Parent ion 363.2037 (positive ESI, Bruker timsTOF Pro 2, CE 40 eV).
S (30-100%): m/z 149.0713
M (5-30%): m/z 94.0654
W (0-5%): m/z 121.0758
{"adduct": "[M+H]+", "formula": "C18H26N4O4", "fragments": "149.0713 C8H9N2O+, 94.0654 C6H8N+", "rdbe": "8", "smiles": "OC(=O)CN(C(C)=O)C1CCCN(C(=O)c2ccc(N(C)C)nc2)CC1"}
